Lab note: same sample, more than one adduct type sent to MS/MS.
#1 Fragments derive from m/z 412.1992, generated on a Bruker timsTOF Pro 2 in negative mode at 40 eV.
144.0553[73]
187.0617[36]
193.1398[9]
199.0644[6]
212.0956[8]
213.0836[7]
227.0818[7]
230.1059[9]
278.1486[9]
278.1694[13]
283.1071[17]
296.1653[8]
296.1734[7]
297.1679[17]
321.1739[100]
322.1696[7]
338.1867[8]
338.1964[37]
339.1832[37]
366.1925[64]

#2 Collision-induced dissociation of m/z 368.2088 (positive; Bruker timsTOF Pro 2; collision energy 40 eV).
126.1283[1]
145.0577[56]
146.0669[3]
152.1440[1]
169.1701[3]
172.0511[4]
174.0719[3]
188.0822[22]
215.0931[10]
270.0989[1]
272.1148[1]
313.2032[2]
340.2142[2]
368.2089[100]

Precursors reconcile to 367.2010 from 412.1992 as [M+HCOO]-; 367.2015 from 368.2088 as [M+H]+.
FORMULA	C20H25N5O2
FRAGMENTS	from the [M+HCOO]- precursor, 366.1925 C20H24N5O2-, 339.1832 C19H23N4O2-, 338.1964 C19H24N5O-, 321.1739 C19H21N4O-, 144.0553 C8H6N3-
SMILES	N1CCN(C(=O)c2ccc(-n3cnnc3)cc2)C(CC2CCCCC2)C1=O
